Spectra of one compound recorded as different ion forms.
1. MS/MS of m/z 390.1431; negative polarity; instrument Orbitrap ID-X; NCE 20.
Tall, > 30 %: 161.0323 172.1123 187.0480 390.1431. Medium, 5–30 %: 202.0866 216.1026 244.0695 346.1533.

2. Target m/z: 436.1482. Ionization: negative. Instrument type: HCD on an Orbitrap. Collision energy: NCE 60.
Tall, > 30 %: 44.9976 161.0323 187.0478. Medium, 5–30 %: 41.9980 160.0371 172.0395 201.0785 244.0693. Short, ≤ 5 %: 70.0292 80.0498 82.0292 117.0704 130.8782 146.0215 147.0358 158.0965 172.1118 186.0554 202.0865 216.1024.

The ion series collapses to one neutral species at 391.1504 from 390.1431 as [M-H]-, 391.1500 from 436.1482 as [M+HCOO]-.
FORMULA: C20H20F3N3O2
FRAGMENTS: from the [M+HCOO]- precursor, 202.0865 C12H12NO2-; 41.9980 CNO-
SMILES: FC(F)(F)c1cc(N2CCN(C(=O)C(CC)c3ccccc3)CC2=O)ccn1
NAME: 4-(2-Phenylbutanoyl)-1-[2-(trifluoromethyl)pyridin-4-yl]piperazin-2-one
